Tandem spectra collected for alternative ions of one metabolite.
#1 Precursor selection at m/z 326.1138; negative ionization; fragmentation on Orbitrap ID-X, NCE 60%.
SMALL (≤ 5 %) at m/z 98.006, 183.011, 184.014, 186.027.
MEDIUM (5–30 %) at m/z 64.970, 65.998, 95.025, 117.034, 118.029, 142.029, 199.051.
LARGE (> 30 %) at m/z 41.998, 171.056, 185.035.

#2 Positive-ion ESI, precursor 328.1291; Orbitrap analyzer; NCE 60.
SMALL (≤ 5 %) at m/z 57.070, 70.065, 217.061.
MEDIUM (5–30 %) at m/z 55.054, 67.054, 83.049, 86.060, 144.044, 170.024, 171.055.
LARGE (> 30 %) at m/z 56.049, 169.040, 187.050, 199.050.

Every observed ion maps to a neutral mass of 327.1211 from 326.1138 as [M-H]-, 327.1218 from 328.1291 as [M+H]+.
formula	C17H17N3O4
fragments	from the [M-H]- precursor, 199.051 C11H7N2O2-, 185.035 C10H5N2O2-, 171.056 C10H7N2O-, 41.998 CNO-
smiles	C(=O)(Cn1cnc2c(oc3ccccc32)c1=O)NC1CCOCC1
